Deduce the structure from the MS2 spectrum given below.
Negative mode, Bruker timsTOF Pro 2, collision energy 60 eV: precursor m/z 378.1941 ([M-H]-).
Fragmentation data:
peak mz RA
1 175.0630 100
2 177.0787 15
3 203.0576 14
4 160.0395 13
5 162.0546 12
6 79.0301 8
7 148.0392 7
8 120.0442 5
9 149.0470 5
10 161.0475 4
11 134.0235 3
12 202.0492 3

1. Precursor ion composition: C21H24N5O2-
2. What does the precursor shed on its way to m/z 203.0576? C12H17N
3. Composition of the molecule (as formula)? C21H25N5O2
4. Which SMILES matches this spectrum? Cn1ncc2c(=O)[nH]c(CCC(=O)NC3CCC(C)(C)c4ccccc43)nc21
